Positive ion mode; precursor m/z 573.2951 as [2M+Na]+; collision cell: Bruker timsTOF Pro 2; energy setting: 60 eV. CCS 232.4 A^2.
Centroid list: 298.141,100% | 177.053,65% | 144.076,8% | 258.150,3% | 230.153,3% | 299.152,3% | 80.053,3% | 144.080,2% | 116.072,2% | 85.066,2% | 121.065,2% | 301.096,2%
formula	C16H21NO3
fragments	298.141 C16H21NNaO3+, 258.150 C16H20NO2+, 230.153 C15H20NO+, 177.053 C8H10NaO3+
groups	carboxylic acid, amide, benzene ring
smiles	C1CCCC1(CC(=O)Nc1cccc(C)c1C)C(=O)O
